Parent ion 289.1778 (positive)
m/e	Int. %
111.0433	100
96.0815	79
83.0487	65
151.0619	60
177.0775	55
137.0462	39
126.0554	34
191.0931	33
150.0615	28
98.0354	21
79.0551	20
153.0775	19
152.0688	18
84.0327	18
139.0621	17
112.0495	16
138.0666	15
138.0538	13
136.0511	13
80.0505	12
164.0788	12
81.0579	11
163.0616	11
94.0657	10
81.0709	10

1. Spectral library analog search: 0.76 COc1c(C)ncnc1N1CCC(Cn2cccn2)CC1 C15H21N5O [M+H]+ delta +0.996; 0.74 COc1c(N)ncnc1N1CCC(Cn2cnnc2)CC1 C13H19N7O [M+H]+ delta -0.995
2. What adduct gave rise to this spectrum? [M+H]+
3. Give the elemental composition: C14H20N6O
4. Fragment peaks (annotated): 191.0931 C9H11N4O+; 177.0775 C8H9N4O+; 153.0775 C6H9N4O+; 151.0619 C6H7N4O+; 137.0462 C5H5N4O+; 126.0554 C4H6N4O+; 96.0815 C6H10N+; 79.0551 C6H7+
5. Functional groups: methoxy; piperidine; pyrazole; pyrimidine
6. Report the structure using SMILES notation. COc1c(N)ncnc1N1CCC(Cn2cccn2)CC1
7. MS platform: Bruker timsTOF Pro 2
8. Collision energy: 60 eV
9. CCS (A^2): 161.3
